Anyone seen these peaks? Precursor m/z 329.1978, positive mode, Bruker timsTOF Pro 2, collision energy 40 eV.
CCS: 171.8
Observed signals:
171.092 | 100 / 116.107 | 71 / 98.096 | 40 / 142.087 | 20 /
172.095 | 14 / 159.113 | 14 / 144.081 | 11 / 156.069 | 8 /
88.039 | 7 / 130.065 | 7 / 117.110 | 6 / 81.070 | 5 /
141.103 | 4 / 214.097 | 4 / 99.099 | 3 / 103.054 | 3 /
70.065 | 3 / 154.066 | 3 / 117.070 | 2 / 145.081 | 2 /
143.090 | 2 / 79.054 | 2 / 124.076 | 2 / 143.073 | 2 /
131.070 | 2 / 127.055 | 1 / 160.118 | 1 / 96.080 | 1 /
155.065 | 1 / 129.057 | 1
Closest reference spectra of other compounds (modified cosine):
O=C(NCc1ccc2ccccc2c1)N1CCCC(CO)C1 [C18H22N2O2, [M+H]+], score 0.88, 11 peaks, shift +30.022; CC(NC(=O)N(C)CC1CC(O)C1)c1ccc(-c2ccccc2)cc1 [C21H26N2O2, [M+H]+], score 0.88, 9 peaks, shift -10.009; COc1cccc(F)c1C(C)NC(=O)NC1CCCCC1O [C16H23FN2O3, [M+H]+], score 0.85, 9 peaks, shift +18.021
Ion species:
[M+H]+
From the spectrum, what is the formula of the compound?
C18H24N4O2
Report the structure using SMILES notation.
CC(NC(=O)N1CCCC(CO)C1)c1cccc(-n2cccn2)c1
